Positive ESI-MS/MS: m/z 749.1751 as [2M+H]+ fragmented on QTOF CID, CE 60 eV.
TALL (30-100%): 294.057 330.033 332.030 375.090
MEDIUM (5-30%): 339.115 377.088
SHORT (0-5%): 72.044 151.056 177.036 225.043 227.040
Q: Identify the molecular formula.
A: C19H16ClFN2O3
Q: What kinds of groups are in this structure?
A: amide; benzene ring; furan; aryl fluoride; aryl chloride
Q: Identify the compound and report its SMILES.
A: Cc1c(C(=O)Nc2cc(C(=O)N(C)C)ccc2Cl)oc2c(F)cccc12
